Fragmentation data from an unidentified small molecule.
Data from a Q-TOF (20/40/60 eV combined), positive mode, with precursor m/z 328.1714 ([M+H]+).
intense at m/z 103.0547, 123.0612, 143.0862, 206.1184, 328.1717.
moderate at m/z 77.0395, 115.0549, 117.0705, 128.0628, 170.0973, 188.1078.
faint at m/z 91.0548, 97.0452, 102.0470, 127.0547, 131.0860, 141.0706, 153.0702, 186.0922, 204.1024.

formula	C20H22FNO2
smiles	CC(c1cccc(F)c1)N1CCC(c2ccccc2C(=O)O)CC1
